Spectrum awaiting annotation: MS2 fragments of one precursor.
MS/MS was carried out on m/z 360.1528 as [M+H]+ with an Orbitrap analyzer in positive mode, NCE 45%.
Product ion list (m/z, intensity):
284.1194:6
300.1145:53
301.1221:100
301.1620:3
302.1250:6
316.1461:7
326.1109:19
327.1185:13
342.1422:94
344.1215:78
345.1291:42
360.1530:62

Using [M+H]+, the arithmetic 360.1528 - 1.0073 gives 359.1455 Da for M.
The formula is C20H18BN3O3 (+3.9 ppm, RDBE 14).
So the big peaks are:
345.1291 C19H16BN3O3+, loss of a methyl radical (CH3)
344.1215 C19H15BN3O3+, loss of CH4
342.1422 C20H17BN3O2+, loss of water (H2O)
301.1221 C19H15N3O+, loss of CH4BO2
300.1145 C19H14N3O+, loss of CH5BO2
Structural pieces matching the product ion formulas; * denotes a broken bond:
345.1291 *Oc1c(B(O)O)cccc1-c1nc2ccc3[nH]ncc3c2c2c1CCC2
344.1215 *Oc1c(B(O)O)cccc1-c1nc2ccc3[nH]ncc3c2c2c1CCC2
301.1221 *Oc1c(*)cccc1-c1nc2ccc3[nH]ncc3c2c2c1CCC2
300.1145 *Oc1c(*)cccc1-c1nc2ccc3[nH]ncc3c2c2c1CCC2
Output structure COc1c(B(O)O)cccc1-c1nc2ccc3[nH]ncc3c2c2c1CCC2, formula C20H18BN3O3.
